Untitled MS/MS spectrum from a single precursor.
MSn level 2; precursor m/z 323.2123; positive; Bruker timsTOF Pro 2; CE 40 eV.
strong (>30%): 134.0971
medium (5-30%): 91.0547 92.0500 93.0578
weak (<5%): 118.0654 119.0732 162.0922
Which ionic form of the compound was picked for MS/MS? [M+H]+. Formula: C21H26N2O. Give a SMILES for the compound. CCCC(C(=O)NCC1(c2ccccc2)CCC1)c1ccccn1. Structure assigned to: N-[(1-phenylcyclobutyl)methyl]-2-(pyridin-2-yl)pentanamide.
